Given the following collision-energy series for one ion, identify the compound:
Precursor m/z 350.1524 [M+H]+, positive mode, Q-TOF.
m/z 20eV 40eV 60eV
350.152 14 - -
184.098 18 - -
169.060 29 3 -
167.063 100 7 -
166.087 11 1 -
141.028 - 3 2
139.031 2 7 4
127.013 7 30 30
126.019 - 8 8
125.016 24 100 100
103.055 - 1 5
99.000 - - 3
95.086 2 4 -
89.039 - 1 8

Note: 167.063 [C10H12Cl+] is the top peak at low CE, replaced by 125.016 [C7H6Cl+] once the energy is high.
Question: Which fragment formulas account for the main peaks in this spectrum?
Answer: 184.098 C9H14NO3+, 167.063 C10H12Cl+, 166.087 C9H12NO2+, 125.016 C7H6Cl+
Question: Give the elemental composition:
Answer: C19H24ClNO3
Question: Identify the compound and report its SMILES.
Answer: CC(C)C(NC(=O)C1CC2(CC(C(=O)O)C2)C1)c1ccc(Cl)cc1
